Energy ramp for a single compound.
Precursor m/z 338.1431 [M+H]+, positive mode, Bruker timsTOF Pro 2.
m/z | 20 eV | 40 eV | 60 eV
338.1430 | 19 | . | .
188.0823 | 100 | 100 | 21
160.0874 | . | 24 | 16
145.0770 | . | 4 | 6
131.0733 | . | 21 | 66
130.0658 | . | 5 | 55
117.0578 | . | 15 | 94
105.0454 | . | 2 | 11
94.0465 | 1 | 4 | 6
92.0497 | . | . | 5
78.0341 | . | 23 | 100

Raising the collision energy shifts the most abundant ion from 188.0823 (C10H10N3O+) to 78.0341 (C5H4N+).
Determine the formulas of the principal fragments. 188.0823 C10H10N3O+, 160.0874 C9H10N3+, 130.0658 C6H9FNO+, 78.0341 C5H4N+
Which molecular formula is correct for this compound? C15H17F2N5O2
Can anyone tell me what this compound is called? N-(2,2-difluoroethyl)-2-{3-methyl-3-[5-(pyridin-2-yl)-1,3,4-oxadiazol-2-yl]azetidin-1-yl}acetamide
Translate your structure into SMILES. CC1(c2nnc(-c3ccccn3)o2)CN(CC(=O)NCC(F)F)C1
